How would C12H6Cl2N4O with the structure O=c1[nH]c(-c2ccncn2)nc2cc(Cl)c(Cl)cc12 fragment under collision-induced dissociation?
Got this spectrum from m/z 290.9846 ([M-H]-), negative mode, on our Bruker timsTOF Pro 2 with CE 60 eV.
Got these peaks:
+++, >30%: 113.9981 255.0088 [C12H4ClN4O-] 221.0474 [C12H5N4O-] 112.0065 191.0365 [C11H3N4-]. ++, 5-30%: 147.9828 [C7HClN2-] 227.0152 [C11H4ClN4-] 86.0035 236.9605 200.9856. +, <5%: 200.0024 164.0256.
CCS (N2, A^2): 169.0
